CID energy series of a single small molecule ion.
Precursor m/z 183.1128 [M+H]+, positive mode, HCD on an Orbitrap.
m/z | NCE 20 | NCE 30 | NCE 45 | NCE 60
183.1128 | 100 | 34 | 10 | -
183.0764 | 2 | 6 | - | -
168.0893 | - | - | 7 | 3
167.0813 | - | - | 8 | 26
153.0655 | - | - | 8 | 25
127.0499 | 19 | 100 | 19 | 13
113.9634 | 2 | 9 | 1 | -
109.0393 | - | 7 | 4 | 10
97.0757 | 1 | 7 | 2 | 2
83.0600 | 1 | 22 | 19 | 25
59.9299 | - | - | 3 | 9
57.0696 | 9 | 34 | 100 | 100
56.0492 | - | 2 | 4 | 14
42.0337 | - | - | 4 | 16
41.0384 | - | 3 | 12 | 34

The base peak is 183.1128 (C9H15N2O2+) when the collision energy is low and 57.0696 (C4H9+) when it is high.
Key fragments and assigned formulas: 167.0813 C8H11N2O2+, 153.0655 C7H9N2O2+, 127.0499 C5H7N2O2+, 83.0600 C4H7N2+, 57.0696 C4H9+, 41.0384 C3H5+
Q: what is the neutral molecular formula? C9H14N2O2
Report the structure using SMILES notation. Cn1nc(C(C)(C)C)cc1C(=O)O
